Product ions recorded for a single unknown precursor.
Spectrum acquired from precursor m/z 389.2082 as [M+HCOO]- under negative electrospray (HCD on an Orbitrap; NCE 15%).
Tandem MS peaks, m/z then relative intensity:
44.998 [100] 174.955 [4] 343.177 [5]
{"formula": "C20H28N2O3", "smiles": "CCCC(=O)N1CCCC(COc2ccc(C(=O)NC3CC3)cc2)C1", "name": "4-[(1-BUTANOYLPIPERIDIN-3-YL)METHOXY]-N-CYCLOPROPYLBENZAMIDE"}
